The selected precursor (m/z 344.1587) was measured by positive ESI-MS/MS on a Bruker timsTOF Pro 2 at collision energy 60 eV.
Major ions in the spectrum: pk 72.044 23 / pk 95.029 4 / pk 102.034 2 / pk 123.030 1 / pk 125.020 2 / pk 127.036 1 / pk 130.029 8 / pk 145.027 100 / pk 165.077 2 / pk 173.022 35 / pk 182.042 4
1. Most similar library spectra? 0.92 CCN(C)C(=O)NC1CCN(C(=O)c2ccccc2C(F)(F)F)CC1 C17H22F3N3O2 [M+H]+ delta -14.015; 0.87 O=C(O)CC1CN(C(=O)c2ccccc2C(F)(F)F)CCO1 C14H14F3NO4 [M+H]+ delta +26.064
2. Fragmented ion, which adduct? [M+H]+
3. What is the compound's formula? C16H20F3N3O2
4. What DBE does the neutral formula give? 7
5. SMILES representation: CN(C)C(=O)NC1CCN(C(=O)c2ccccc2C(F)(F)F)CC1
